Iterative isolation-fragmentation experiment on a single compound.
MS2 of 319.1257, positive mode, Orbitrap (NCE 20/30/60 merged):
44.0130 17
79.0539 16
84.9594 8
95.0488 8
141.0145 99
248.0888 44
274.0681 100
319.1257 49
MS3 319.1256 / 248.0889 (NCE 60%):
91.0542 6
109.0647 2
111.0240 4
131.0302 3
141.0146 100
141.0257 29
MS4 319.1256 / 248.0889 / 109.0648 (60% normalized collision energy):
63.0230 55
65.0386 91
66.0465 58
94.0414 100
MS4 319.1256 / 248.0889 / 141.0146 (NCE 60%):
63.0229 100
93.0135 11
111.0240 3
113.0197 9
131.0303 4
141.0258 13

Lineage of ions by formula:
C17H17F2N2O2+, minus C3H5NO gives C14H12F2NO+, minus C7H9N gives C7H3F2O+
Question: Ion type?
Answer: [M+H]+
Question: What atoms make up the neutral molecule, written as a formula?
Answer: C17H16F2N2O2
Question: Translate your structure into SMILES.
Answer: CCNC(=O)c1ccc(C)c(NC(=O)c2cccc(F)c2F)c1
